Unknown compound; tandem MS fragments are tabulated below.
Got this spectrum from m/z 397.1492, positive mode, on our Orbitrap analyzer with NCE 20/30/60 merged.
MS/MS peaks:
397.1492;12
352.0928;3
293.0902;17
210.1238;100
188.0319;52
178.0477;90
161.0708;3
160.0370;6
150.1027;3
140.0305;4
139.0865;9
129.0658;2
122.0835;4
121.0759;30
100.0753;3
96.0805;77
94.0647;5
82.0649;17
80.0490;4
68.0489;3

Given [M+H]+, one obtains M = 397.1492 - 1.0073 = 396.1419 Da.
The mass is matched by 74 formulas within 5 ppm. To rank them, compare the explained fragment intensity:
C18H19F3N4O3 +2.5 ppm, 98%
C13H17FN10O4 +0.2 ppm, 95%
C14H25ClN4O7 +1.9 ppm, 95%
C13H25N4O8P +2.3 ppm, 95%
C15H20F4N4O4 -0.4 ppm, 94%
Note: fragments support C18H19F3N4O3 best. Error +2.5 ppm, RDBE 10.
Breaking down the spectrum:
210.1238 C10H16N3O2+, loss of C8H4F3NO
188.0319 C8H5F3NO+, loss of C10H15N3O2
160.0370 C7H5F3N+, loss of C11H15N3O3
140.0305 C7H4F2N+, loss of C11H16FN3O3
139.0865 C7H11N2O+, loss of C11H9F3N2O2
122.0835 C7H10N2+, loss of C11H10F3N2O3
121.0759 C7H9N2+, loss of C11H11F3N2O3
96.0805 C6H10N+, loss of C12H10F3N3O3
80.0490 C5H6N+, loss of C13H14F3N3O3
Q: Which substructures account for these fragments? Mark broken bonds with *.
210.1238 *N1CCC2CCC21c1nnc(COC)o1
188.0319 *C(=O)Cc1cc(C(F)(F)F)ccn1
160.0370 *Cc1cc(C(F)(F)F)ccn1
96.0805 *N1CCC2CCC21*
Confirmed: COCc1nnc(C23CCC2CCN3C(=O)Cc2cc(C(F)(F)F)ccn2)o1 (C18H19F3N4O3).
